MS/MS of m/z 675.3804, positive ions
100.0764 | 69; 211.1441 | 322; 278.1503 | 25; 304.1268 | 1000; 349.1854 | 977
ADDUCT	[2M+Na]+
FORMULA	C15H26N4O4
RDBE	5
GROUPS	amide, imide, tertiary amine, urea, piperidine, morpholine
SMILES	CCNC(=O)NC(=O)CN1CCCCC1C(=O)N1CCOCC1
INSTRUMENT	Bruker timsTOF Pro 2
COLLISION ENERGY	20/40/60 eV combined
CCS	259.5
